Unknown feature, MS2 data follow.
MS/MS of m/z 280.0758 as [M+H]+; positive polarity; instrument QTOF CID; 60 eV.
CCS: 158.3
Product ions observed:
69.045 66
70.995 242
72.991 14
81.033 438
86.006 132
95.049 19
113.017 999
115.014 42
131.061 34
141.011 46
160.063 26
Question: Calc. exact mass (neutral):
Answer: 279.0678
Question: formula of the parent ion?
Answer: C12H14N3O3S+
Question: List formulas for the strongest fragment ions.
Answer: 141.011 C5H5N2OS+, 113.017 C4H5N2S+, 86.006 C3H4NS+, 81.033 C5H5O+
Question: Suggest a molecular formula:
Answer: C12H13N3O3S
Question: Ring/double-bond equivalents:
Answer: 8
Question: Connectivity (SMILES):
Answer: C(CC(=O)Nc1nc(CC(N)=O)cs1)c1ccco1
